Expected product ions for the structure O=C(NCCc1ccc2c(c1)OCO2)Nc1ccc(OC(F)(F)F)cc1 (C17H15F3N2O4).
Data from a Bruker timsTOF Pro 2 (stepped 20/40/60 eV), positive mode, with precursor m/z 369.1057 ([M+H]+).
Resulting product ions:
91.054 / 38 <C7H7+>; 119.049 / 29 <C8H7O+>; 149.060 / 100 <C9H9O2+>; 166.087 / 10; 178.048 / 7 <C7H7F3NO+>; 192.066 / 3; 369.106 / 14 <C17H16F3N2O4+>
CCS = 181.0
